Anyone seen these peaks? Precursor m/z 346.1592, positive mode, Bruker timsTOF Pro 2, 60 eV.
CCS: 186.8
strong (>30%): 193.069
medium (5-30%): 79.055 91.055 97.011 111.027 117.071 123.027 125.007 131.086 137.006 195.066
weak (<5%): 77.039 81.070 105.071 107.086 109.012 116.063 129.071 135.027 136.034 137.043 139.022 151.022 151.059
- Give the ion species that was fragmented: [M+H]+
- what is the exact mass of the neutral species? 345.1511
- What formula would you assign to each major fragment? 193.069 C11H13OS+; 137.006 C7H5OS+; 125.007 C6H5OS+; 123.027 C7H7S+; 111.027 C6H7S+
- Which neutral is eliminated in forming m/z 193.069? C7H11N3O
- Give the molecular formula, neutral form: C18H23N3O2S
- Double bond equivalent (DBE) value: 9
- Connectivity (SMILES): Cc1nc(C2(NC(=O)c3cc4c(s3)CCCCCC4)CCC2)no1
